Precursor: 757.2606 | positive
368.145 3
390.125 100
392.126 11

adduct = [2M+Na]+
formula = C20H21N3O2S
instrument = Bruker timsTOF Pro 2
collision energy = 40 eV
ccs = 274.0
